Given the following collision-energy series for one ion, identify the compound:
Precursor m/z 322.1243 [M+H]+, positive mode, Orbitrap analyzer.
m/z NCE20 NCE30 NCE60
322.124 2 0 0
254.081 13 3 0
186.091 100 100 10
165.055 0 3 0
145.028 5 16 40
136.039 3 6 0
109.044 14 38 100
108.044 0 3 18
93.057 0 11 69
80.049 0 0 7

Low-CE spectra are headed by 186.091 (C12H12NO+); high-CE spectra are headed by 109.044 (C7H6F+).
Q: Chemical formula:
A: C20H16FNO2
Q: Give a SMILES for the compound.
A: O=C(Cc1cccc(F)c1)Nc1ccccc1Oc1ccccc1
